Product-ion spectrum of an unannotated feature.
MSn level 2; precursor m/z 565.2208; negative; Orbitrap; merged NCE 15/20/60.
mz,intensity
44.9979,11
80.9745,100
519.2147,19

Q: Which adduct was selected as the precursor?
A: [M+HCOO]-
Q: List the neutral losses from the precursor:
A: CH2O2 (formic acid from the adduct) to 519.2147
Q: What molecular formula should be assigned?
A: C28H37ClO7
Q: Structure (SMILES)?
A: CCC(=O)OCC(=O)C1(OC(=O)CC)C(C)CC2C3CCC4=CC(=O)C=CC4(C)C3(Cl)C(O)CC21C
Q: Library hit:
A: Beclomethasone dipropionate
